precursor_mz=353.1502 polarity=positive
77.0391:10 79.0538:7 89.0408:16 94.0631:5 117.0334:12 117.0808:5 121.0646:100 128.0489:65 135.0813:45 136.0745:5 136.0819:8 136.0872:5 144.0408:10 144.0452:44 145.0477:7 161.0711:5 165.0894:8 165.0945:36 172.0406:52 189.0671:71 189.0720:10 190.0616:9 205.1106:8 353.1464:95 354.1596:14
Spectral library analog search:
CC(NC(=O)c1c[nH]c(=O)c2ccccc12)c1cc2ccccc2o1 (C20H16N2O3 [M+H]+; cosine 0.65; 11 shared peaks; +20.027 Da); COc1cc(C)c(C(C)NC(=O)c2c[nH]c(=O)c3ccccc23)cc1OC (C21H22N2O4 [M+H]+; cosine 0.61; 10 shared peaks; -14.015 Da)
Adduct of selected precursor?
[M+H]+
Molecular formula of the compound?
C20H20N2O4
Determine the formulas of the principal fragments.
189.0671 C10H9N2O2+; 128.0489 C9H6N+; 121.0646 C8H9O+
Fingerprint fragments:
77.0391 = phenyl
Translate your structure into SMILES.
C(CO)C(NC(=O)c1c[nH]c(=O)c2ccccc12)c1ccc(OC)cc1
Instrument:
Bruker timsTOF Pro 2
CE:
20/40/60 eV combined
CCS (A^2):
266.8
